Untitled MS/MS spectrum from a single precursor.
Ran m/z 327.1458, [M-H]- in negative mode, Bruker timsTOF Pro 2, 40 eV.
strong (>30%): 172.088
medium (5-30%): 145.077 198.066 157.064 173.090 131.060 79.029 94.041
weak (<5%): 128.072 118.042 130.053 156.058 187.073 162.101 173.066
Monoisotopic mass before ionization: 328.1535
So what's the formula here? C17H20N4O3
What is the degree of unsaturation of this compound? 10
Compound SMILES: Cc1cc(C(=O)NC(CC2CC2)C(=O)O)c(C)n1-c1cnccn1
